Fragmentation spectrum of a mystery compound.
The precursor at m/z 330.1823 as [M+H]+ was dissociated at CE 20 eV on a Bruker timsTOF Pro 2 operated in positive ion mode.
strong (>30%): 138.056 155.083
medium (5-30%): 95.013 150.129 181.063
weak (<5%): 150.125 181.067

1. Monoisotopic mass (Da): 329.1739
2. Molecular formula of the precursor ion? C18H24N3O3+
3. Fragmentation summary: 181.063 C8H9N2O3+, 155.083 C7H11N2O2+, 150.129 C10H16N+, 138.056 C7H8NO2+, 95.013 C5H3O2+
4. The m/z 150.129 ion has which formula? C10H16N+
5. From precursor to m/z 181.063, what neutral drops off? C10H15N
6. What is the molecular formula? C18H23N3O3
7. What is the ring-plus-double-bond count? 9
8. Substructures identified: amide; urea; benzene ring; furan
9. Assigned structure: C(Cc1ccccc1)C(C)NC(=O)NCCNC(=O)c1ccco1
10. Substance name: N-(2-{[(4-phenylbutan-2-yl)carbamoyl]amino}ethyl)furan-2-carboxamide
